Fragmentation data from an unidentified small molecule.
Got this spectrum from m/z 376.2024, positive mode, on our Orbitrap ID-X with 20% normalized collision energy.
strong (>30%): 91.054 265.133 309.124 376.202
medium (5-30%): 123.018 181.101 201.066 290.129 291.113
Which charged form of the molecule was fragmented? [M+H]+
Neutral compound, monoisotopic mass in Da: 375.1947
The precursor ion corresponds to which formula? C23H26N3O2+
Q: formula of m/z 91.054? C7H7+
m/z 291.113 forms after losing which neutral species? C5H11N
What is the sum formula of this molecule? C23H25N3O2
Number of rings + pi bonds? 13
Functional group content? amide; benzene ring; pyrazole
Best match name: 1-benzyl-3-(benzyloxy)-N-cyclopentyl-1H-pyrazole-4-carboxamide
Structure, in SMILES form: O=C(NC1CCCC1)c1cn(Cc2ccccc2)nc1OCc1ccccc1
